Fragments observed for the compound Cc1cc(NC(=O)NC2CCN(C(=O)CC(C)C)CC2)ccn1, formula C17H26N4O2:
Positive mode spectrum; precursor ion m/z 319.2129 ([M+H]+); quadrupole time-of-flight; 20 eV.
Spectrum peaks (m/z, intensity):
over 30%: m/z 135.0558
5 to 30%: m/z 109.0764 / 185.1655 / 319.2136
CCS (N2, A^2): 182.7
